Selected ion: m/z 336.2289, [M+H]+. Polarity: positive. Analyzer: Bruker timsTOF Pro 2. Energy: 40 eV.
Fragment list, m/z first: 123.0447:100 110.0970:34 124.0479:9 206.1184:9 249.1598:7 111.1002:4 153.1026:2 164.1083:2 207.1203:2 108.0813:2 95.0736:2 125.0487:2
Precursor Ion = C18H30N3O3+
Fragments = 206.1184 C12H16NO2+, 123.0447 C7H7O2+, 110.0970 C7H12N+
Formula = C18H29N3O3
Rdbe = 6
Smiles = Cc1cc(C)c(C(=O)NCC2(N3CCOCC3)CCN(C)CC2)o1
